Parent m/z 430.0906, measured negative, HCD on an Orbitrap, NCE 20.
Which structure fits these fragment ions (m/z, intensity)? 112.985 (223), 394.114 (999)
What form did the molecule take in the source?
[M+Cl]-
Theoretical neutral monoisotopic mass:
395.1216
Anyone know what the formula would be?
C20H18FN5OS
Which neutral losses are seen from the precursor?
ClH (hydrogen chloride) to 394.114
Index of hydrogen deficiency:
14
Best-matching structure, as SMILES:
C(CNC(=O)c1cc(-c2ccc(F)cc2)nn1C)n1ccc(-c2ccsc2)n1
